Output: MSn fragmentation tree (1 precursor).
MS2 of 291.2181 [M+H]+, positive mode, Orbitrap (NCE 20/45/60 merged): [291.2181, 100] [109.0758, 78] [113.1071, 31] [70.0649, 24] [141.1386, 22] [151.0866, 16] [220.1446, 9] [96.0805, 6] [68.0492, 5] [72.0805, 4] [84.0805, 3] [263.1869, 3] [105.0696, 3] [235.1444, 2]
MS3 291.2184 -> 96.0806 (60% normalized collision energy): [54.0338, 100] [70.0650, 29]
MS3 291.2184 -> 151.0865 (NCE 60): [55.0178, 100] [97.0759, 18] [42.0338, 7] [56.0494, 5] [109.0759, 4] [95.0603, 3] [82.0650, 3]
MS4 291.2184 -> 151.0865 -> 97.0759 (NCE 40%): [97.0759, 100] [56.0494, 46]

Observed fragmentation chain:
C16H27N4O+ -(C10H17N3O)-> C6H10N+
C16H27N4O+ -(C8H16N2)-> C8H11N2O+ -(C3H2O)-> C5H9N2+
Q: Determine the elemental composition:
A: C16H26N4O
Q: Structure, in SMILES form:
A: Cc1n[nH]c(C)c1CCC(=O)N1CCC(N2CCCC2)C1
